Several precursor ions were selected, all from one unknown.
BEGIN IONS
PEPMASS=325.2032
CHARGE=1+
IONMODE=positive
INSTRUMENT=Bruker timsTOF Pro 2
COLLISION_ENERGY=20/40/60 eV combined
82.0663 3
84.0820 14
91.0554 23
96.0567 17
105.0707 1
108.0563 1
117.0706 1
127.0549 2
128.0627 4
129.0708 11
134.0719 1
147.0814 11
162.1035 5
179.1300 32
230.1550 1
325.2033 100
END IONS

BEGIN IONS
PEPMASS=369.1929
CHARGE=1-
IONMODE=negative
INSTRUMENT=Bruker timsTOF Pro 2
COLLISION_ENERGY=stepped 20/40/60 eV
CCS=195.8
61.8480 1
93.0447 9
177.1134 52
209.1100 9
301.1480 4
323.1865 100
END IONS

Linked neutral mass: 324.1959 from 325.2032 as [M+H]+; 324.1947 from 369.1929 as [M+HCOO]-
1. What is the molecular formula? C19H24N4O
2. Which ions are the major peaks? from the [M+HCOO]- precursor, 323.1865 C19H23N4O-; 177.1134 C9H13N4-; 93.0447 C5H5N2-
3. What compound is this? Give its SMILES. O=C(CCCc1ccccc1)N1CCC(Nc2cccnn2)CC1
